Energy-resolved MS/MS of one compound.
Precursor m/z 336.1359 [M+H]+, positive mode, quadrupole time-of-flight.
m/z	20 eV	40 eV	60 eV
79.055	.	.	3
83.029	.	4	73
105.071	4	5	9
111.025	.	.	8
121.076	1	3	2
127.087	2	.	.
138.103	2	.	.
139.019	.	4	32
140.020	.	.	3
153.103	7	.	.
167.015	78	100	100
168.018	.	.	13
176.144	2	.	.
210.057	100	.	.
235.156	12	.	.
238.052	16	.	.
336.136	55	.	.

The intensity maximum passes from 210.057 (C10H9FNO3+) at low energy to 167.015 (C8H4FO3+) at high energy.
Fragment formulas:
210.057 C10H9FNO3+, 167.015 C8H4FO3+, 139.019 C7H4FO2+
Top-ranked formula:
C16H18FN3O4
Identify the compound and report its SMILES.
N(C(=O)c1ccc(C(=O)O)cc1F)C(C)c1nc(C(C)(C)C)no1
